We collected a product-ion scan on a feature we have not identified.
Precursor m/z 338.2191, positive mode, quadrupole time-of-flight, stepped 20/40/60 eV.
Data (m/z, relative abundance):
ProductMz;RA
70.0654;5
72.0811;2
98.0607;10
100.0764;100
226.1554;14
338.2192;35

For [M+H]+ the neutral molecule weighs 338.2191 - 1.0073 = 337.2118.
Accurate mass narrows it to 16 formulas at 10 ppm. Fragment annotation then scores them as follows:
C16H27N5O3 +1.3 ppm, 100%
C11H28ClN9O +3.8 ppm, 100%
C10H28N9O2P +4.3 ppm, 100%
C14H26F3N5O +8.5 ppm, 100%
Rather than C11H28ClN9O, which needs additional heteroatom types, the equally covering C16H27N5O3 is selected (+1.3 ppm, RDBE 6).
Main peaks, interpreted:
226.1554 C11H20N3O2+, loss of C5H8N2O
100.0764 C5H10NO+, loss of C11H18N4O2; methylene-morpholinium
98.0607 C5H8NO+, loss of C11H20N4O2
70.0654 C4H8N+, loss of C12H20N4O3
These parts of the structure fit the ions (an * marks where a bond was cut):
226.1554 *CN1CCN(C(=O)CN2CCOCC2)CC1
100.0764 *CN1CCOCC1
98.0607 *CN1CCOCC1
Compound: 2-(morpholin-4-yl)-1-(4-{[5-(propan-2-yl)-1,2,4-oxadiazol-3-yl]methyl}piperazin-1-yl)ethan-1-one. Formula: C16H27N5O3. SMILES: CC(C)c1nc(CN2CCN(C(=O)CN3CCOCC3)CC2)no1.
